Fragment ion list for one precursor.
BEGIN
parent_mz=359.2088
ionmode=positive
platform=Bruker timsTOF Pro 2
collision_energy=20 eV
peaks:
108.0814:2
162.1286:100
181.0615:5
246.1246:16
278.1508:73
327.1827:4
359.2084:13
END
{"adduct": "[M+H]+", "formula": "C19H26N4O3", "name": "2-(2-methoxyethyl)-6-[2-(1-methyl-1H-pyrrol-2-yl)azepane-1-carbonyl]-2,3-dihydropyridazin-3-one", "smiles": "COCCn1nc(C(=O)N2CCCCCC2c2cccn2C)ccc1=O"}
